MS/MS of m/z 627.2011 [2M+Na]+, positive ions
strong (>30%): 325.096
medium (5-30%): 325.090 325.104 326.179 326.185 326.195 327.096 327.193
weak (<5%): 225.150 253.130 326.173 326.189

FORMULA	C16H15FN2O3
PRECURSOR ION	C32H30F2N4NaO6+
FRAGMENTS	325.096 C16H15FN2NaO3+
INSTRUMENT	Bruker timsTOF Pro 2
COLLISION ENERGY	20/40/60 eV combined
CCS	242.6
